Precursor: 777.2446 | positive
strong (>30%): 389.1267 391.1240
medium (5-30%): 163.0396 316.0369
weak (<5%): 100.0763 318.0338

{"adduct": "[2M+H]+", "neutral_mass": "388.1190", "formula": "C20H21ClN2O4", "fragments": "389.1267 C20H22ClN2O4+, 316.0369 C16H11ClNO4+, 163.0396 C9H7O3+", "smiles": "CCN(CC)C(=O)c1ccc(NC(=O)c2cccc3c2OCCO3)cc1Cl", "instrument": "Bruker timsTOF Pro 2", "collision_energy": "stepped 20/40/60 eV", "ccs": "268.9"}
